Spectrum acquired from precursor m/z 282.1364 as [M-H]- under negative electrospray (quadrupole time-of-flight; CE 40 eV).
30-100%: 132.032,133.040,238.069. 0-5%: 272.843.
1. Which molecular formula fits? C15H17N5O
2. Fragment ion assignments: 132.032 C5H2N5-
3. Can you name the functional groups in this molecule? methoxy, benzene ring, imidazole, pyrimidine
4. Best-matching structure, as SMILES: CCC(Nc1ncnc2nc[nH]c12)c1ccccc1OC
